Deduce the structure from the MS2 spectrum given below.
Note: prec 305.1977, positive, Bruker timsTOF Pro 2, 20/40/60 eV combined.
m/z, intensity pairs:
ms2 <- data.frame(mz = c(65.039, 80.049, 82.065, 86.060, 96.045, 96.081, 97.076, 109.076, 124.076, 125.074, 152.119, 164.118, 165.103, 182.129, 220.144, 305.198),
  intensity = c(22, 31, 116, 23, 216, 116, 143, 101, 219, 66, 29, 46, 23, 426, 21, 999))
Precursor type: [M+H]+. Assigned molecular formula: C16H24N4O2. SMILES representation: CCc1noc(C)c1CNC1CCOC1c1cnn(C)c1C. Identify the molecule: (2R,3S)-2-(1,5-dimethyl-1H-pyrazol-4-yl)-N-[(3-ethyl-5-methyl-1,2-oxazol-4-yl)methyl]oxolan-3-amine.
